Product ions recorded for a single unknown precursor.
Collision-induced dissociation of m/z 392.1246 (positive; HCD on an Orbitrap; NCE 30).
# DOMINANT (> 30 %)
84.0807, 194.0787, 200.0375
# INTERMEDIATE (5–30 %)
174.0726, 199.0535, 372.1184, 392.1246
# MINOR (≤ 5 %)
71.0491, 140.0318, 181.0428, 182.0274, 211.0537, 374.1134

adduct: [M+H]+
formula: C16H20F3N3O3S
smiles: O=C(NC1CCN(C(=O)CC(F)(F)F)CC1)c1csc(C2CCCO2)n1
